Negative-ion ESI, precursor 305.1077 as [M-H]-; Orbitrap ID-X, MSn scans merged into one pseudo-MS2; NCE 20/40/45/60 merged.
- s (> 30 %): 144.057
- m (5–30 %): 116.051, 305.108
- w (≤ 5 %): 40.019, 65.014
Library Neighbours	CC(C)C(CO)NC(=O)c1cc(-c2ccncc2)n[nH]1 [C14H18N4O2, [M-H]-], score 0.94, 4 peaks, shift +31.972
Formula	C14H18N4O2S
Precursor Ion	C14H17N4O2S-
Fragments	144.057 C8H6N3-; 65.014 C3HN2-; 40.019 C2H2N-
Groups	amide, alcohol, thioether, pyridine, pyrazole
Smiles	S(C)CCC(CO)NC(=O)c1cc(-c2ccccn2)n[nH]1
Name	N-)1-hydroxy-4-(methylsulfanyl)butan-2-yl(-3-(pyridin-2-yl)-1H-pyrazole-5-carboxamide
